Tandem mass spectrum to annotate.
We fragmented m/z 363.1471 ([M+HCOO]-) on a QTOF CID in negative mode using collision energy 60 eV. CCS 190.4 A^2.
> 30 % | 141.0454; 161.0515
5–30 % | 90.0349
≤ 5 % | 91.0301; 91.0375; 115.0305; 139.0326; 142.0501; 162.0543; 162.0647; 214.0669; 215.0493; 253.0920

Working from [M+HCOO]-: M = 363.1471 - 44.9982 = 318.1489 Da.
Entry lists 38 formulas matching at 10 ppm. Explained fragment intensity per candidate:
C16H19FN4O2 -1.0 ppm, 99%
C17H23N2O2P -2.6 ppm, 98%
C9H19FN10S -3.1 ppm, 99%
C11H22N6O3S +4.7 ppm, 99%
C12H15FN10 +7.5 ppm, 100%
Equal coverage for C16H19FN4O2 and C12H15FN10 in the MS/MS; the formula we report is C16H19FN4O2 (-1.0 ppm, RDBE 9).
Going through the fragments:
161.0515 C9H6FN2-, loss of C8H14N2O4
141.0454 C9H5N2-, loss of C8H15FN2O4
91.0301 C5H3N2-, loss of C12H17FN2O4
90.0349 C6H4N-, loss of C11H16FN3O4
Substructures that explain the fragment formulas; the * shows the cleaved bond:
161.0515 *c1ccc(-n2ccnc2)c(F)c1
141.0454 *c1ccc(-n2ccnc2)c(*)c1
We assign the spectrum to 1-{[3-fluoro-4-(1H-imidazol-1-yl)phenyl]methyl}-3-(3-methyloxolan-3-yl)urea, formula C16H19FN4O2, SMILES CC1(NC(=O)NCc2ccc(-n3ccnc3)c(F)c2)CCOC1.
Stereoisomers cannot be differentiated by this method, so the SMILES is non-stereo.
